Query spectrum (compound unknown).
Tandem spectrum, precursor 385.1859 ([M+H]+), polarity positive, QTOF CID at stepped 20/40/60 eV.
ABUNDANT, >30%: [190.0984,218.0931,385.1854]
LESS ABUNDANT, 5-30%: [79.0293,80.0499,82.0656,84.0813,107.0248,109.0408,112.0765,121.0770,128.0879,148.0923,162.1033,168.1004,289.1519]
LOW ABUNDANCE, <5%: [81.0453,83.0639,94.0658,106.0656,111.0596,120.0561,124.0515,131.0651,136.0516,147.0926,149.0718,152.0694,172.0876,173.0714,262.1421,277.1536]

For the [M+H]+ case the neutral comes to 385.1859 - 1.0073 = 384.1786 Da.
Mass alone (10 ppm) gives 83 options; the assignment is C18H23F3N4O2, error +3.4 ppm, RDBE 8.
Working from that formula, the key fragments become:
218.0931 C11H12N3O2+, loss of C7H12F3N
168.1004 C7H13F3N+, loss of C11H11N3O2
148.0923 C7H12F2N+, loss of C11H12FN3O2
128.0879 C7H11FN+, loss of C11H13F2N3O2
84.0813 C5H10N+, loss of C13H14F3N3O2; tetrahydropyridinium (piperidine type)
82.0656 C5H8N+, loss of C13H16F3N3O2
79.0293 C4H3N2+, loss of C14H21F3N2O2
Cleavage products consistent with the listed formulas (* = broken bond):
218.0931 *C(=O)C1CCN(c2oc(C)nc2C#N)CC1
168.1004 *N1CCC(C(F)(F)F)C1(C)C
84.0813 *C1CCN(*)CC1
82.0656 *C1CCN(*)CC1
Note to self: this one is Cc1nc(C#N)c(N2CCC(C(=O)N3CCC(C(F)(F)F)C3(C)C)CC2)o1, C18H23F3N4O2.
